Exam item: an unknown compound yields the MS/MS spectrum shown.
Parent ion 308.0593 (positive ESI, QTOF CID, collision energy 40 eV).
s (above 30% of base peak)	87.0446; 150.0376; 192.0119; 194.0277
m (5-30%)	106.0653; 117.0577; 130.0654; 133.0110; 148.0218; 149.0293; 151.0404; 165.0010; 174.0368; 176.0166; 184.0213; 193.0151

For [M+H]+ the neutral molecule weighs 308.0593 - 1.0073 = 307.0520.
Taking C14H13NO5S from the 61 candidates at 10 ppm (+1.9 ppm error, RDBE 9).
Annotated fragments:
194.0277 C9H8NO2S+, loss of C5H6O3
192.0119 C9H6NO2S+, loss of C5H8O3
176.0166 C9H6NOS+, loss of C5H8O4
150.0376 C8H8NS+, loss of C6H6O5
87.0446 C4H7O2+, loss of C10H7NO3S
Proposed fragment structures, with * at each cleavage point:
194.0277 *Nc1ccc2sc(C(=O)O)cc2c1
192.0119 *Nc1ccc2sc(C(=O)O)cc2c1
150.0376 *Nc1ccc2sc(*)cc2c1
87.0446 *C1COCCO1
Answer: 5-(1,4-dioxane-2-amido)-1-benzothiophene-2-carboxylic acid; C14H13NO5S; O=C(O)c1cc2cc(NC(=O)C3COCCO3)ccc2s1
